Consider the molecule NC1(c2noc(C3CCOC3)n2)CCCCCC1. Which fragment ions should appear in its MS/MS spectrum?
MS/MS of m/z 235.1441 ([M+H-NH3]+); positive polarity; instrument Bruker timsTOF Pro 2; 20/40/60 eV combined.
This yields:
[235.145, 100]|[137.108, 57]|[95.086, 15]|[93.070, 7]|[120.081, 6]|[97.029, 5]|[91.054, 5]|[77.038, 5]|[99.044, 5]|[67.055, 3]|[109.075, 2]|[71.049, 2]
